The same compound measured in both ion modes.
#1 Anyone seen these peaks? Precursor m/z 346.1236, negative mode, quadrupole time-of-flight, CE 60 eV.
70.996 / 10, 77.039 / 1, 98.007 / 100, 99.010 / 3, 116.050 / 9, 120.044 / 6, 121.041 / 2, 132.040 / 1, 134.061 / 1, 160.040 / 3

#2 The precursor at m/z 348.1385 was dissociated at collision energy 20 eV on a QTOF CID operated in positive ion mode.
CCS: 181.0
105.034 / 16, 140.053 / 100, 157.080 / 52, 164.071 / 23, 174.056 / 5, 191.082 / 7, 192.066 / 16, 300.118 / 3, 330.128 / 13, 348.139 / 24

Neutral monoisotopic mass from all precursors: 347.1309 from 346.1236 as [M-H]-; 347.1312 from 348.1385 as [M+H]+.
1. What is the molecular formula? C17H21N3O3S
2. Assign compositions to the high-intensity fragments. from the [M+H]+ precursor, 192.066 C10H10NO3+, 164.071 C9H10NO2+, 157.080 C7H13N2S+, 140.053 C7H10NS+, 105.034 C7H5O+
3. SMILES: c1ccccc1C(=O)NC(CO)C(=O)NC(CC)c1nc(C)cs1
